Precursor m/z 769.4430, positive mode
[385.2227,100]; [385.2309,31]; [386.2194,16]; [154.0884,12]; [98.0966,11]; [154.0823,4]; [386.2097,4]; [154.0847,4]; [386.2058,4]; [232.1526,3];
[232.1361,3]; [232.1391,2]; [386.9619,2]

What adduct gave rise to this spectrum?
[2M+H]+
Elemental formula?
C21H28N4O3
Which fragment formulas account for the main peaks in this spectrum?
385.2227 C21H29N4O3+, 98.0966 C6H12N+
Proposed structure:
O=C1NCCCCC1Cc1nc(-c2ccc(OCCN3CCCC3)cc2)no1
Instrument:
Bruker timsTOF Pro 2
CE:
60 eV
Collision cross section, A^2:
285.9
